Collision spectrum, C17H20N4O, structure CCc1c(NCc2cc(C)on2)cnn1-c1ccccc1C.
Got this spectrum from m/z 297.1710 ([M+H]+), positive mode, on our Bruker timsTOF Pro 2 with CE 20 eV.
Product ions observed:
297.1716:100 [C17H21N4O+]
280.1458:10 [C17H18N3O+]
270.1616:4
214.1348:24 [C13H16N3+]
201.1267:29
197.1086:3 [C13H13N2+]
185.1081:12 [C12H13N2+]
146.0975:10
